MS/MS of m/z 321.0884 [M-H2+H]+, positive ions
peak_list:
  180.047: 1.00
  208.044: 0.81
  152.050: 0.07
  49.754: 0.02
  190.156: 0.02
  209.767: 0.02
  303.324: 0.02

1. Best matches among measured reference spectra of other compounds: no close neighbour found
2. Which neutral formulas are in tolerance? C21H13F3 (-0.5 ppm), C13H17F3N2O2S (+1.5 ppm), C10H21F3N2O2S2 (-8.9 ppm); 72 CHNOPSFCl formulas within 10 ppm
3. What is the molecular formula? C13H17F3N2O2S
4. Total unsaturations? 5
5. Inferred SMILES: CN(CC(F)(F)F)C(=O)Cn1c2c(sc1=O)CCCCC2
6. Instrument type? Bruker timsTOF Pro 2
7. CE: 20 eV
8. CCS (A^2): 162.4
